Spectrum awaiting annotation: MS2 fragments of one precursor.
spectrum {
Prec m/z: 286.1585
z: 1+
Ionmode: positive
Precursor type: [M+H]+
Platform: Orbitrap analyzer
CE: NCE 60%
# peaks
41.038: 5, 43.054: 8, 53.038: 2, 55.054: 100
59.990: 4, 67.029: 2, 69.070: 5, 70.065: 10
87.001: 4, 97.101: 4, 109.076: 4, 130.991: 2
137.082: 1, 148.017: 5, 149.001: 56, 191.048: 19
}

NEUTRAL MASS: 285.1511
FRAGMENTS: 70.065 C4H8N+; 55.054 C4H7+; 43.054 C3H7+
FORMULA: C13H23N3O2S
RDBE: 4
SMILES: CC(C)n1cnc(S(=O)(=O)NC2CCCC2(C)C)c1
